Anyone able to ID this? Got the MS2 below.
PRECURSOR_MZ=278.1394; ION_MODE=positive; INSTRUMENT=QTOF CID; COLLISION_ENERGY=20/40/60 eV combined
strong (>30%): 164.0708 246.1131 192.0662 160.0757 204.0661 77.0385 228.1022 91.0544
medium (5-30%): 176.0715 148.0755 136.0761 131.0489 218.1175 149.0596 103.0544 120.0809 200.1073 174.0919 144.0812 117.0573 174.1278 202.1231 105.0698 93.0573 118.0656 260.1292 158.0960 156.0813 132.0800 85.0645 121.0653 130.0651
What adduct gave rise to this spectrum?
[M+H]+
Which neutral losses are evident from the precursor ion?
CH4O (methanol) to 246.1131
What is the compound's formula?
C15H19NO4
What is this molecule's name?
5-(2-cyclopropyl-2-methoxyacetamido)-2,4-dimethylbenzoic acid
Proposed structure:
c1(NC(=O)C(OC)C2CC2)cc(C(=O)O)c(C)cc1C
